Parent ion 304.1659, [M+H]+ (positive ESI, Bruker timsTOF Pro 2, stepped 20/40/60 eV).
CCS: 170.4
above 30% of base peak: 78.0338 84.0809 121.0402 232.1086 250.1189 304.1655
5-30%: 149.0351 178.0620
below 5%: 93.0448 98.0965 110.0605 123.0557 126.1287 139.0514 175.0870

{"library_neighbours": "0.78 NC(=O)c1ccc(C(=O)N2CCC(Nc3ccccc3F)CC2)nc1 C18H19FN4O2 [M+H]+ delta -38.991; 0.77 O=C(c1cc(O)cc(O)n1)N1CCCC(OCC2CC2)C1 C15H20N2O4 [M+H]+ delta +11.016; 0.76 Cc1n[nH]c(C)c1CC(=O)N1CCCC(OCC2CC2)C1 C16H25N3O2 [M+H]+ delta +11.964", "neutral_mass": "303.1583", "candidate_formulas": "C16H21N3O3 (+1.1 ppm), C9H21N9OS (-1.2 ppm), C11H24F3N3OS (-2.0 ppm), C13H25ClF3NO (+3.1 ppm), C14H20F3N3O (+9.2 ppm); 20 CHNOPSFCl formulas within 10 ppm", "formula": "C16H21N3O3", "fragments": "250.1189 C12H16N3O3+; 232.1086 C12H14N3O2+; 178.0620 C8H8N3O2+; 149.0351 C7H5N2O2+; 121.0402 C6H5N2O+; 110.0605 C6H8NO+; 84.0809 C5H10N+; 78.0338 C5H4N+", "groups": "amide; pyridine; piperidine", "name": "6-[3-(cyclopropylmethoxy)piperidine-1-carbonyl]pyridine-3-carboxamide", "smiles": "NC(=O)c1ccc(C(=O)N2CCCC(OCC3CC3)C2)nc1"}
